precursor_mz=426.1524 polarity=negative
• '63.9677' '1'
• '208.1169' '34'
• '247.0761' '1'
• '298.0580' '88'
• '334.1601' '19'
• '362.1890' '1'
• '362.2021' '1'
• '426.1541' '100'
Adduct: [M-H]-
Formula: C19H29N3O4S2
Smiles: C(c1csc(C2CCCCC2)n1)S(=O)(=O)C(C)C(=O)N1CCN(C(C)=O)CC1
Name: 1-(4-acetylpiperazin-1-yl)-2-[(2-cyclohexyl-1,3-thiazol-4-yl)methanesulfonyl]propan-1-one
Instrument: Bruker timsTOF Pro 2
Collision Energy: 20 eV
Ccs: 201.5
